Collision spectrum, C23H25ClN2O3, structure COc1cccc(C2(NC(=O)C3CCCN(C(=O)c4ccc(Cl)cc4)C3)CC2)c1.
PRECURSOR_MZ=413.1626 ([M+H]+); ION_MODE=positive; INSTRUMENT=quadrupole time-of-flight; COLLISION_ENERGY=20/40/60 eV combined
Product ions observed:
mass=138.9958, height=100 "C7H4ClO+" / mass=250.0640, height=68 "C13H13ClNO2+" / mass=413.1636, height=17 "C23H26ClN2O3+" / mass=111.0004, height=15 "C6H4Cl+" / mass=222.0691, height=14 "C12H13ClNO+" / mass=164.1081, height=14 "C10H14NO+" / mass=147.0816, height=3 "C10H11O+" / mass=91.0549, height=3 "C7H7+"
